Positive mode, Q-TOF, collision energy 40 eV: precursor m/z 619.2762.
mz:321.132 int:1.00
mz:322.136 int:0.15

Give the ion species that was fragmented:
[2M+Na]+
Top-ranked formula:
C16H18N4O2
Which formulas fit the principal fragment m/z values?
321.132 C16H18N4NaO2+
Rings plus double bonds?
10
